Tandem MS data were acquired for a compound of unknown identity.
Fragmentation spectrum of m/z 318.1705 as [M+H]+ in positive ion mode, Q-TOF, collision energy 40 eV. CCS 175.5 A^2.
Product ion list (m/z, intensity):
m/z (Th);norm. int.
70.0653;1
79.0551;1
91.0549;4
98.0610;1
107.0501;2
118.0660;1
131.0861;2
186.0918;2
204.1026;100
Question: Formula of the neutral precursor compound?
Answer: C18H23NO4
Question: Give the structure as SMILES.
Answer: O=C(O)C1CCN(C(=O)C(OC2CCCC2)c2ccccc2)C1
